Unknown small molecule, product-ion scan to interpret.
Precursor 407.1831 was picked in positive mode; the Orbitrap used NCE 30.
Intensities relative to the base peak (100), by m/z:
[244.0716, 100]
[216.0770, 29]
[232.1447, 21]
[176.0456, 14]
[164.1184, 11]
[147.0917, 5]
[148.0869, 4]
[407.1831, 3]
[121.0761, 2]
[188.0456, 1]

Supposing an [M+H]+ ion, M works out to 407.1831 - 1.0073 = 406.1758 Da.
Tolerance 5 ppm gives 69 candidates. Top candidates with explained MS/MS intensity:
C16H25F3N6OS -1.1 ppm, 92%
C21H22N6O3 +1.2 ppm, 100%
C18H23FN6O4 -1.6 ppm, 100%
C18H26ClF3N4O +2.7 ppm, 100%
Result: C21H22N6O3 (+1.2 ppm, RDBE 14). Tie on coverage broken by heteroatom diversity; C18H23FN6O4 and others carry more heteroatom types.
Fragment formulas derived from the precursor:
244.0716 C12H10N3O3+, loss of C9H13N3
232.1447 C13H18N3O+, loss of C8H5N3O2
216.0770 C11H10N3O2+, loss of C10H13N3O
176.0456 C8H6N3O2+, loss of C13H17N3O
164.1184 C9H14N3+, loss of C12H9N3O3
148.0869 C8H10N3+, loss of C13H13N3O3
147.0917 C9H11N2+, loss of C12H12N4O3
Substructure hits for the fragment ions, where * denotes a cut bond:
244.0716 *C(=O)CCCn1ncn2c(cc3occc32)c1=O
232.1447 *CCCC(=O)N1CCN(c2ccccn2)CC1
216.0770 *CCCn1ncn2c(cc3occc32)c1=O
176.0456 *n1ncn2c(cc3occc32)c1=O
Best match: 7-{4-OXO-4-[4-(2-PYRIDYL)PIPERAZINO]BUTYL}FURO[2',3':4,5]PYRROLO[1,2-D][1,2,4]TRIAZIN-8(7H)-ONE (C21H22N6O3), SMILES O=C(CCCn1ncn2c(cc3occc32)c1=O)N1CCN(c2ccccn2)CC1
Chemical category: Organoheterocyclic compounds > Diazinanes > Piperazines
